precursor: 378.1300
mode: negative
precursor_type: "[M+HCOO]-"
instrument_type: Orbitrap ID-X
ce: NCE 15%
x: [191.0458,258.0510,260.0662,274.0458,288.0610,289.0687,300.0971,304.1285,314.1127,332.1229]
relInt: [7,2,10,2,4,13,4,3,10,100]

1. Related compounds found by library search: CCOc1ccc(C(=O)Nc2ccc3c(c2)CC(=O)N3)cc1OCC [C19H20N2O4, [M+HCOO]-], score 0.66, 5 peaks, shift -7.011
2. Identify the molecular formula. C16H19N3O5
3. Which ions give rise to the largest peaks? 332.1229 C16H18N3O5-; 289.0687 C13H11N3O5-; 260.0662 C12H10N3O4-
4. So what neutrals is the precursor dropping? CH2O2 (formic acid from the adduct) to 332.1229
5. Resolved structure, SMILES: COC1=Cc2c(nc3n(c2=O)C(C)C(=O)NC3(O)C(C)C)OC=C1
